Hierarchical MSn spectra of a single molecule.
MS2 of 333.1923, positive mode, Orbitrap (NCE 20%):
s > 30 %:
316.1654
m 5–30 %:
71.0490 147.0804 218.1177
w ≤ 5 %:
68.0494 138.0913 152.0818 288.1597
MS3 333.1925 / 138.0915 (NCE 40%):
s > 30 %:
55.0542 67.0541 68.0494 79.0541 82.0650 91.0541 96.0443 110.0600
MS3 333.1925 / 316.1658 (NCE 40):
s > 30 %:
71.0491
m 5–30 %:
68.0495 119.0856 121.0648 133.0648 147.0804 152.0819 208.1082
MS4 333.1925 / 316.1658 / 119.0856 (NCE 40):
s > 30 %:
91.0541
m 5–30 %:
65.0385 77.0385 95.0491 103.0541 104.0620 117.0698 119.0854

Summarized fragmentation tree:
C17H25N4O3+, minus H3N gives C17H22N3O3+, minus C8H11N3O3 gives C9H11+
1. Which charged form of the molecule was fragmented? [M+H]+
2. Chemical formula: C17H24N4O3
3. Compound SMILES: Cc1ccccc1OCC(O)Cn1cc(C(N)C2CCCO2)nn1
